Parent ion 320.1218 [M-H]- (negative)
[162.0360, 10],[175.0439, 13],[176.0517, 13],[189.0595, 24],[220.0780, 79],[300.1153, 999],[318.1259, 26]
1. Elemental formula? C16H17F2N3O2
2. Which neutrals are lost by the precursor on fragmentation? FH (hydrogen fluoride) to 300.1153
3. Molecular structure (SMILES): Cn1cc(NC(=O)C2(c3ccc(F)cc3F)CCOCC2)cn1
4. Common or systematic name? 4-(2,4-difluorophenyl)-N-(1-methyl-1H-pyrazol-4-yl)oxane-4-carboxamide
5. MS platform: Orbitrap ID-X, MSn scans merged into one pseudo-MS2
6. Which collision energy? NCE 15/20/40/60 merged
